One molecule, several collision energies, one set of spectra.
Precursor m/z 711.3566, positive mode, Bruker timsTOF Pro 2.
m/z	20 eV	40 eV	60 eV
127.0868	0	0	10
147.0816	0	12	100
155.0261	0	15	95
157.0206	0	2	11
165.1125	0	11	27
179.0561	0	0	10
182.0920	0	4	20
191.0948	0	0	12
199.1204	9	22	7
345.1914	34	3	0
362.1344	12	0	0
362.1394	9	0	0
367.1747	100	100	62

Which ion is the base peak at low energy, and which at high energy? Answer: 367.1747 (C18H24N4NaO3+) and 147.0816 (C10H11O+), respectively.
What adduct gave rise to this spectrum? [2M+Na]+. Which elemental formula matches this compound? C18H24N4O3. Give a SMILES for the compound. COc1cccc2c1CCC2NC(=O)NCCc1nc(C(C)C)no1. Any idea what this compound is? 3-(4-methoxy-2,3-dihydro-1H-inden-1-yl)-1-{2-[3-(propan-2-yl)-1,2,4-oxadiazol-5-yl]ethyl}urea.
